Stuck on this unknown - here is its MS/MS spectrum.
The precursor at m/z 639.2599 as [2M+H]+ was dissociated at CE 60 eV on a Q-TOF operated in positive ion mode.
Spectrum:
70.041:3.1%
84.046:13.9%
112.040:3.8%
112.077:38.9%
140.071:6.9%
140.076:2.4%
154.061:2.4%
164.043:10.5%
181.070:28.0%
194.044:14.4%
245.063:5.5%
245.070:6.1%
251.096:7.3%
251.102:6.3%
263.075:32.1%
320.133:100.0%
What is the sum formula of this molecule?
C12H16F3N5O2
Elucidated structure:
CCN1CC(C(=O)NCC(n2cncn2)C(F)(F)F)CC1=O
What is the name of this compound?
1-ethyl-5-oxo-N-[3,3,3-trifluoro-2-(1H-1,2,4-triazol-1-yl)propyl]pyrrolidine-3-carboxamide
